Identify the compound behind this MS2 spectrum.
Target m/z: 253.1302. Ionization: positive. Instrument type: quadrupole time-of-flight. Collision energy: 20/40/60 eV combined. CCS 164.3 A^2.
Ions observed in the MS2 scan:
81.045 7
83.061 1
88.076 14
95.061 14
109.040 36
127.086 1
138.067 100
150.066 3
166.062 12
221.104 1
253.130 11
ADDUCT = [M+H]+
FORMULA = C11H16N4O3
SMILES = COCCN1CN(C(=O)c2ccnn2C)CC1=O
